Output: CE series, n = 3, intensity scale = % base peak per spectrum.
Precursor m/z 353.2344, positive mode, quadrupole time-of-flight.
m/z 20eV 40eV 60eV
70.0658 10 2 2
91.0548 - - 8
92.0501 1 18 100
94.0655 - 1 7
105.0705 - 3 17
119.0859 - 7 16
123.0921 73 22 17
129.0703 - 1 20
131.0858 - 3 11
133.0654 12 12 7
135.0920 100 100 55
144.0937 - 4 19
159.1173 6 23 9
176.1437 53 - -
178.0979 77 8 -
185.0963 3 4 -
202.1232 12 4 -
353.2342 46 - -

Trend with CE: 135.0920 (C8H11N2+) dominant early, 92.0501 (C6H6N+) dominant late.
Q: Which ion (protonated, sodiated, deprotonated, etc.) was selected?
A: [M+H]+
Q: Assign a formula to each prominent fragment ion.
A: 202.1232 C13H16NO+, 178.0979 C9H12N3O+, 176.1437 C12H18N+, 159.1173 C12H15+, 144.0937 C11H12+, 135.0920 C8H11N2+, 131.0858 C10H11+, 129.0703 C10H9+
Q: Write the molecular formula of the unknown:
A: C21H28N4O
Q: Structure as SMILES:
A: Cc1cccc(C)c1C1CCCN1C(=O)NCc1cccnc1N(C)C
Q: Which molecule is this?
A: N-{[2-(dimethylamino)pyridin-3-yl]methyl}-2-(2,6-dimethylphenyl)pyrrolidine-1-carboxamide
